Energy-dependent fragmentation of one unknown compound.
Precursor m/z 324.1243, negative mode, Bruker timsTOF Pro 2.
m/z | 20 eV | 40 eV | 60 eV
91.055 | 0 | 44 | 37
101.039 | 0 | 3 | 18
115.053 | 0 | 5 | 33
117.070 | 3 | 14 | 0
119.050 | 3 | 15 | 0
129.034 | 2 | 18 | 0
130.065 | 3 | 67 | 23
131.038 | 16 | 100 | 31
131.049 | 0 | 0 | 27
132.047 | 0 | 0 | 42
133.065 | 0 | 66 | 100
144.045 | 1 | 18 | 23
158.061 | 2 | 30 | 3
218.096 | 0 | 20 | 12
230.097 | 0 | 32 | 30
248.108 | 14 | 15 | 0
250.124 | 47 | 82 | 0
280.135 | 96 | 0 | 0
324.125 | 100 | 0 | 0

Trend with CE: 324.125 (C19H18NO4-) dominant early, 133.065 (C9H9O-) dominant late.
1. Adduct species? [M-H]-
2. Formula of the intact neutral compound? C19H19NO4
3. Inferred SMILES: COCc1ccccc1C(=O)N1CCc2c(cccc2C(=O)O)C1
4. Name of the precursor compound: 2-[2-(methoxymethyl)benzoyl]-1,2,3,4-tetrahydroisoquinoline-5-carboxylic acid
